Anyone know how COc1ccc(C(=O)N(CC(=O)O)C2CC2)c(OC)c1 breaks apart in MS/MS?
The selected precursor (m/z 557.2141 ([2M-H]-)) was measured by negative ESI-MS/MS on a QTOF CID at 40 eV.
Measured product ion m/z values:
159.032 45
162.056 40
172.077 31
186.056 37
187.064 318
194.081 152
194.096 28
202.088 330
204.101 27
218.082 27
234.115 41
278.103 999
